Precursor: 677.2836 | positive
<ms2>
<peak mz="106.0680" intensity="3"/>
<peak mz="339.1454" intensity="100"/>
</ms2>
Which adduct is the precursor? [2M+H]+
Neutral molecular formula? C18H18N4O3
Note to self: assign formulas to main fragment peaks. 339.1454 C18H19N4O3+
IHD? 12
Give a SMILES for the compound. CCn1c(=O)[nH]c2cc(C(=O)NCCc3ccncc3)ccc2c1=O
MS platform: Bruker timsTOF Pro 2
Collision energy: 20 eV
Collision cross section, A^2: 263.2
